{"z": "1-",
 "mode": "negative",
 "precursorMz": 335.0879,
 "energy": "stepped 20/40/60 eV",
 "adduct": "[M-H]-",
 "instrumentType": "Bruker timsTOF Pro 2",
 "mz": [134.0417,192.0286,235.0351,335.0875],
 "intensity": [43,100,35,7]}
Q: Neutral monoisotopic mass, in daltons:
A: 336.0944
Q: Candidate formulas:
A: C16H17FN2O3S (+2.3 ppm), C10H20Cl2F2N4O2 (+6.1 ppm), C14H16F4N2OS (+9.6 ppm); 94 CHNOPSFCl formulas within 10 ppm
Q: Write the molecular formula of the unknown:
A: C16H17FN2O3S
Q: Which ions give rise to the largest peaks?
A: 235.0351 C11H8FN2OS-; 192.0286 C10H7FNS-
Q: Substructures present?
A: ester, amide, methoxy, benzene ring, thiazole, aryl fluoride
Q: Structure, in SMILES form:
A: C(=O)(CC(C)NC(=O)c1cnc(Cc2ccc(F)cc2)s1)OC
